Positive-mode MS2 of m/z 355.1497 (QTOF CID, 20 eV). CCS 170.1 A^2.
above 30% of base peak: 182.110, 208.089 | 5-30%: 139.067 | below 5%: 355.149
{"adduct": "[M+H]+", "formula": "C15H17F3N6O", "smiles": "O=C(Nc1cnn(CC(F)F)c1)N1CCN(c2ncccc2F)CC1"}
